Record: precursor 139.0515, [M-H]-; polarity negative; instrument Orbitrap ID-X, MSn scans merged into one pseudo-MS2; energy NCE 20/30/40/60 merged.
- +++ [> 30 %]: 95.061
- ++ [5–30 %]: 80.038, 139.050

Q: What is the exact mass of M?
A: 140.0586
Q: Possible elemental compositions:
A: C6H8N2O2 (+1.4 ppm)
Q: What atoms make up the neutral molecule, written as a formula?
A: C6H8N2O2
Q: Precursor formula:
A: C6H7N2O2-
Q: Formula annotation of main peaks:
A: 95.061 C5H7N2-; 80.038 C4H4N2-
Q: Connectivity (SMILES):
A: CCc1ncc(C(=O)O)[nH]1
Q: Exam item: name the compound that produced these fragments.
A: 2-Ethyl-1H-imidazole-4-carboxylic acid
